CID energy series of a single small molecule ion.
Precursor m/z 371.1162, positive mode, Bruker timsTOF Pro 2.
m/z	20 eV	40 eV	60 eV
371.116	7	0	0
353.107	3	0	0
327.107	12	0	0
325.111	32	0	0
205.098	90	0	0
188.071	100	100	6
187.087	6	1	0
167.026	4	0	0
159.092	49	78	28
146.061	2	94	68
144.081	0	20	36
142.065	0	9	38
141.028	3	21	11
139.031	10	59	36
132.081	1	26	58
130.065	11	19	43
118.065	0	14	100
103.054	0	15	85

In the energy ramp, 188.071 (C11H10NO2+) starts as the base peak and 118.065 (C8H8N+) ends as it.
ADDUCT: [M+H]+
FRAGMENTS: 325.111 C19H18ClN2O+; 205.098 C11H13N2O2+; 188.071 C11H10NO2+; 159.092 C10H11N2+; 146.061 C9H8NO+; 144.081 C10H10N+; 142.065 C10H8N+; 139.031 C8H8Cl+
FORMULA: C20H19ClN2O3
SMILES: OC(=O)C(Cc1c[nH]c2ccccc12)NC(=O)CCc1ccccc1Cl
